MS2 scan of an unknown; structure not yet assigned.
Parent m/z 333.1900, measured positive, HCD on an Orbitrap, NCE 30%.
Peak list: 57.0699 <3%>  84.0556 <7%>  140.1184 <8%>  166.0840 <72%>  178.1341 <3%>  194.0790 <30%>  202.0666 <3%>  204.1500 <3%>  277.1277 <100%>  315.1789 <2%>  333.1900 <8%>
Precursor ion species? [M+H]+. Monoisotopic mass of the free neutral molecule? 332.1824. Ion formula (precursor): C15H24F3N4O+. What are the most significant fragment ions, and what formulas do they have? 277.1277 C11H16F3N4O+; 194.0790 C8H11F3NO+; 166.0840 C7H11F3N+; 140.1184 C7H14N3+; 84.0556 C3H6N3+. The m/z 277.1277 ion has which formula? C11H16F3N4O+. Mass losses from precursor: C4H8 (butene) to 277.1277. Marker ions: 57.0699 = butyl cation. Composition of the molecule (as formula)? C15H23F3N4O. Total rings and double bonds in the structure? 5. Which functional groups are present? amide; tertiary amine; piperidine; pyrazole; trifluoromethyl. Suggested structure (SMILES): CC(C)(C)n1cc(NC(=O)C2CCCN(CC(F)(F)F)C2)cn1.
